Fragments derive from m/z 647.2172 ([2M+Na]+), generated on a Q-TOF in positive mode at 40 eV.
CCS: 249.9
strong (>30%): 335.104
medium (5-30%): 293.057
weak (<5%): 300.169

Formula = C14H20N2O4S
Precursor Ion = C28H40N4NaO8S2+
